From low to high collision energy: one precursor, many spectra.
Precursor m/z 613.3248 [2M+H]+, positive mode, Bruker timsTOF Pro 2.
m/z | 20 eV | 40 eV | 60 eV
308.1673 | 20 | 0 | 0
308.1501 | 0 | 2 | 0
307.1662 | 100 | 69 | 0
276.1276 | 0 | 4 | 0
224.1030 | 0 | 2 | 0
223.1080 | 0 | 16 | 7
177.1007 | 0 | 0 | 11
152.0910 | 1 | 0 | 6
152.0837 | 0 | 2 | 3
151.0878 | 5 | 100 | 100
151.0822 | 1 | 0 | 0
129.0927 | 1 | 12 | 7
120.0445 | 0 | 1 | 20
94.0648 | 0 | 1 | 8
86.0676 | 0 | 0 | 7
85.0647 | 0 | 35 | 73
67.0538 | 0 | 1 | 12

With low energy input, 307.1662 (C16H23N2O4+) is the prominent product ion; with high energy input, 151.0878 (C8H11N2O+) is.
Major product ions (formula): 307.1662 C16H23N2O4+; 223.1080 C11H15N2O3+; 177.1007 C10H13N2O+; 151.0878 C8H11N2O+; 129.0927 C7H13O2+; 120.0445 C7H6NO+; 85.0647 C5H9O+; 67.0538 C5H7+. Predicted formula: C16H22N2O4. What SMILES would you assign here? c1cc(NC(=O)C(C)OCC2CCCO2)ccc1C(=O)NC.
